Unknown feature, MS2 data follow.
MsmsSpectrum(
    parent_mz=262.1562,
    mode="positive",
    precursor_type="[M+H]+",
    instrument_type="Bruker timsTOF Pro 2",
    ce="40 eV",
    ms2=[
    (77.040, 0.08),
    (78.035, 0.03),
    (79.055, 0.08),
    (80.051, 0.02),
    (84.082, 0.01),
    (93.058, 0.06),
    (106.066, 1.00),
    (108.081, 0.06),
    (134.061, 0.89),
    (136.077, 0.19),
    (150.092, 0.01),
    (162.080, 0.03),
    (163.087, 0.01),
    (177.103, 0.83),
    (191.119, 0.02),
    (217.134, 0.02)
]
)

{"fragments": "177.103 C10H13N2O+, 136.077 C8H10NO+, 134.061 C8H8NO+, 106.066 C7H8N+, 77.040 C6H5+", "formula": "C14H19N3O2", "rdbe": "7", "groups": "amide, lactam, pyridine, piperazine", "smiles": "CCc1cncc(C(=O)N2CCNC(=O)C2CC)c1"}
